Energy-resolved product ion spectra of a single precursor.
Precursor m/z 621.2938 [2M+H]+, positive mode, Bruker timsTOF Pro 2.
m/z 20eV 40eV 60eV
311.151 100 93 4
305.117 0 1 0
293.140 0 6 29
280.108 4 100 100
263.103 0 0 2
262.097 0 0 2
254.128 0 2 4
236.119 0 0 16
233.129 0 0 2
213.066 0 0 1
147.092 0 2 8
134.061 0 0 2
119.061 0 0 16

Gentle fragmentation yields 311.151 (C17H19N4O2+) as the main ion, while stronger fragmentation makes 280.108 (C16H14N3O2+) the main ion.
1. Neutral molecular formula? C17H18N4O2
2. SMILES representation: CNC(=O)c1ccc(C)c(NC(=O)c2ccnc(C3CC3)n2)c1
